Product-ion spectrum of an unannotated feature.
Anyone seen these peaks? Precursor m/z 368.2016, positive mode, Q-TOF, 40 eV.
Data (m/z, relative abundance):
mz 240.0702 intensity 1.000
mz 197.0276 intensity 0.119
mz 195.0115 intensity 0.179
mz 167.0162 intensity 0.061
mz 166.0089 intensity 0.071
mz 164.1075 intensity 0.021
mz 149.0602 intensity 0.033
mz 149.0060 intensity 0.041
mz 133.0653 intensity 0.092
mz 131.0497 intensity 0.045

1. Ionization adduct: [M+H]+
2. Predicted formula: C18H29N3O3S
3. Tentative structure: CCCN(C(=O)c1cc(C)c(C)c(S(=O)(=O)N(C)C)c1)C1CCNC1
4. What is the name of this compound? 3-(dimethylsulfamoyl)-4,5-dimethyl-N-propyl-N-(pyrrolidin-3-yl)benzamide
